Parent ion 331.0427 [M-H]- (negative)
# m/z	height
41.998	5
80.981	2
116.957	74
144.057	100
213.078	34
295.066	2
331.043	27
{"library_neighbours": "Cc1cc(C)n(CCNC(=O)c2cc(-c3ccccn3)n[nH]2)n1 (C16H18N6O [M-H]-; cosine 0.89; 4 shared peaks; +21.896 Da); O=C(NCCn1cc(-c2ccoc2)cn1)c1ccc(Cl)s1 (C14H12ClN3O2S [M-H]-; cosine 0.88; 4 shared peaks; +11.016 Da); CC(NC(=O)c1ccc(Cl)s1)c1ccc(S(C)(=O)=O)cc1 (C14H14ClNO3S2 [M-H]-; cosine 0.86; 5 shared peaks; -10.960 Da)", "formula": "C15H13ClN4OS", "diagnostic_ions": "41.998 = cyanate", "smiles": "O=C(NCCn1ccc(-c2ccncc2)n1)c1ccc(Cl)s1", "instrument": "Orbitrap ID-X", "collision_energy": "20% (normalized)"}
